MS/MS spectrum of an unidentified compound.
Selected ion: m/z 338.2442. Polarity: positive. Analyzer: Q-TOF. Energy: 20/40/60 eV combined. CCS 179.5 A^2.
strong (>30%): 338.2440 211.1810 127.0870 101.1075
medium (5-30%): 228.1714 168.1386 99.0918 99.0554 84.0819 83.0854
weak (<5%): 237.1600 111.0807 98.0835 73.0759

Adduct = [M+H]+
Neutral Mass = 337.2365
Precursor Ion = C18H32N3O3+
Fragments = 211.1810 C12H23N2O+; 127.0870 C6H11N2O+; 101.1075 C5H13N2+; 99.0918 C5H11N2+; 83.0854 C6H11+
Formula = C18H31N3O3
Rdbe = 5
Groups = amide; urea
Smiles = O=C(CC1CCCC1)N1CCCN(C(=O)NCC2CCCO2)CC1
